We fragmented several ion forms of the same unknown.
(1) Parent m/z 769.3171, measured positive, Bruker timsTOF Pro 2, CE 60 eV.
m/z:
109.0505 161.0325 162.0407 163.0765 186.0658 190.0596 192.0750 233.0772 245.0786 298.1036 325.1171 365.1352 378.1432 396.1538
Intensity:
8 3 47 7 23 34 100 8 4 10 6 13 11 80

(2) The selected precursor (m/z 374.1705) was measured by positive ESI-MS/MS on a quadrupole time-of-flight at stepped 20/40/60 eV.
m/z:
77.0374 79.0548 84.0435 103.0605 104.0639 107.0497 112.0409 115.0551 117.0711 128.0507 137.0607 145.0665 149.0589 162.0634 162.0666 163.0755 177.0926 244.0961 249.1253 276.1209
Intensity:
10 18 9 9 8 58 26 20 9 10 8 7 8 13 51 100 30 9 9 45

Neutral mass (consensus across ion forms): 373.1639 from 769.3171 as [2M+Na]+; 373.1632 from 374.1705 as [M+H]+
1. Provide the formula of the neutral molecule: C19H23N3O5
2. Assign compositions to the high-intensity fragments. from the [M+H]+ precursor, 177.0926 C11H13O2+; 163.0755 C10H11O2+; 162.0666 C8H8N3O+; 112.0409 C5H6NO2+; 107.0497 C7H7O+
3. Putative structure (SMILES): N(C(=O)CN(C)C(=O)COc1ccc(C=CC)cc1OC)c1cc(C)on1
